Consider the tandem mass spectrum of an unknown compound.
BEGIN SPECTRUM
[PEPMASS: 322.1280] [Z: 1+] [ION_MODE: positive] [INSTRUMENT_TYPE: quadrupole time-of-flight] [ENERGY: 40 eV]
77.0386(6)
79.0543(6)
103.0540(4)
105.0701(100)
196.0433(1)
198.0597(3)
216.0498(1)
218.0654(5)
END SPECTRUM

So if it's [M+H]+, the molecule itself is 322.1280 - 1.0073 = 321.1207 Da.
10 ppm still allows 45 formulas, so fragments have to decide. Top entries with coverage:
C10H20FN7S2 +0.5 ppm, 100%
C15H14F3N5 +1.8 ppm, 100%
C9H16FN7O5 +3.2 ppm, 100%
Result: C15H14F3N5 (+1.8 ppm, RDBE 10). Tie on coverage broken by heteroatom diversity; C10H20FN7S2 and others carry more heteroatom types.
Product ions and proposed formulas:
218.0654 C7H7F3N5+, loss of C8H8
105.0701 C8H9+, loss of C7H6F3N5
103.0540 C8H7+, loss of C7H8F3N5
79.0543 C6H7+, loss of C9H8F3N5
77.0386 C6H5+, loss of C9H10F3N5; phenyl
Compound: Cc1ccc(CN(C)c2nc(C(F)(F)F)nc3[nH]cnc23)cc1; Formula: C15H14F3N5
